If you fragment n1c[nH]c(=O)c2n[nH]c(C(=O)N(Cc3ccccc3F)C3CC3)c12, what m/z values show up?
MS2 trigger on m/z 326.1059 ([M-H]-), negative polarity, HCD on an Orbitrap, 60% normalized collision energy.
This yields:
208.051 62
161.046 12
135.031 61
134.023 65
133.004 21
132.056 23
107.012 31
106.028 100
106.017 21
105.009 16
92.025 24
90.009 13
65.998 75
65.014 18
64.006 9
41.998 18
